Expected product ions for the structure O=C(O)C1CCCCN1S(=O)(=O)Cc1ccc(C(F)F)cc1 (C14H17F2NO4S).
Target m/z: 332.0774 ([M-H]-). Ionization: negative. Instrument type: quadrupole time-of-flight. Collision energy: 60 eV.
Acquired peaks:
> 30 %: m/z 101.040 [C8H5-], 128.072 [C6H10NO2-], 121.046 [C8H6F-]
5–30 %: m/z 136.032, 79.957 [O3S-], 165.034, 145.029
≤ 5 %: m/z 117.033, 107.030 [C7H4F-], 127.035 [C7H5F2-], 116.027, 137.044
